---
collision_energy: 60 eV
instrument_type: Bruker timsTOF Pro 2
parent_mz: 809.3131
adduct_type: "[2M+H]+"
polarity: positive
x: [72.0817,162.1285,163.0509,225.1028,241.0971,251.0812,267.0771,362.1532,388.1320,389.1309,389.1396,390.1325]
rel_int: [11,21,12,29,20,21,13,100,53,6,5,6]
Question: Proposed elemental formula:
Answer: C19H24N4O4S
Question: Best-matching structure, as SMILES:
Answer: CCN(CC)S(=O)(=O)c1ccc(CNC(=O)c2cccc(NC(N)=O)c2)cc1
